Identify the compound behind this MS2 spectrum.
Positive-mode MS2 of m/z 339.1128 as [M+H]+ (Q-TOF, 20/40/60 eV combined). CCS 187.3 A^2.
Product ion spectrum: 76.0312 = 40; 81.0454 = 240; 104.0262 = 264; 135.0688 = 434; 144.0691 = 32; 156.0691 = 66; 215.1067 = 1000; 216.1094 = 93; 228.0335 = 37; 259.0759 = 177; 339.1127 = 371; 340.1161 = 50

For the [M+H]+ case the neutral comes to 339.1128 - 1.0073 = 338.1055 Da.
Accurate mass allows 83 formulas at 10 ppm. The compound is C14H18N4O4S (+1.9 ppm, 8 rings plus double bonds).
Product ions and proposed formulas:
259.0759 C10H15N2O4S+, loss of C4H4N2
228.0335 C9H10NO4S+, loss of C5H9N3
81.0454 C4H5N2+, loss of C10H14N2O4S
76.0312 C6H4+, loss of C8H15N4O4S
Explained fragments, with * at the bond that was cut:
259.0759 *N(C)C(=O)c1ccc(S(=O)(=O)N(C)OC)cc1
228.0335 *C(=O)c1ccc(S(=O)(=O)N(C)OC)cc1
81.0454 *Cc1ncc[nH]1
76.0312 *c1ccc(*)cc1
Compound: CON(C)S(=O)(=O)c1ccc(C(=O)N(C)Cc2ncc[nH]2)cc1; Formula: C14H18N4O4S
Remember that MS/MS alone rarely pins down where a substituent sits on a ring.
